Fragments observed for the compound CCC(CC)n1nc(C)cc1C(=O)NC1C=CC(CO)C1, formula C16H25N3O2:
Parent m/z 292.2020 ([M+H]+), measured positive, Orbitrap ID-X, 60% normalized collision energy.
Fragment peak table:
Masse 127.0506 Int. 999, Masse 109.0399 Int. 296 (C5H5N2O+), Masse 79.0544 Int. 181 (C6H7+), Masse 95.0494 Int. 33 (C6H7O+), Masse 126.0666 Int. 23 (C5H8N3O+)
